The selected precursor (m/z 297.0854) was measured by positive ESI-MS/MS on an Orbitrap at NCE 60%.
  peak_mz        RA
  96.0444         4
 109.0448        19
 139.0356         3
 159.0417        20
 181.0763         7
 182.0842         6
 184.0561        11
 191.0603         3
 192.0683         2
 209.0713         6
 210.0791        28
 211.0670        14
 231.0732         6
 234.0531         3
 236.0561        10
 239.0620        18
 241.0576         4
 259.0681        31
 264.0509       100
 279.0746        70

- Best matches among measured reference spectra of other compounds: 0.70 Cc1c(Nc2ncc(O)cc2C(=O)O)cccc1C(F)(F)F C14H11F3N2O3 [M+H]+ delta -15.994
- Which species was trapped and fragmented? [M+H]+
- Formula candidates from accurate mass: C9H9FN8O3 (-0.1 ppm), C14H11F3N2O2 (+2.9 ppm), C8H13FN4O7 (+4.4 ppm), C19H14ClF (+4.4 ppm), C12H22ClO2PS (+4.9 ppm); 27 CHNOPSFCl formulas within 5 ppm
- What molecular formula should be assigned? C14H11F3N2O2
- Key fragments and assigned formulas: 279.0746 C14H10F3N2O+; 264.0509 C13H7F3N2O+; 259.0681 C14H9F2N2O+; 239.0620 C14H8FN2O+; 236.0561 C12H7F3N2+; 211.0670 C13H8FN2+; 210.0791 C13H10N2O+; 159.0417 C8H6F3+
- Substructure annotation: carboxylic acid, aniline nitrogen, benzene ring, pyridine, trifluoromethyl
- SMILES: Cc1c(Nc2ncccc2C(=O)O)cccc1C(F)(F)F
- Compound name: Flunixin
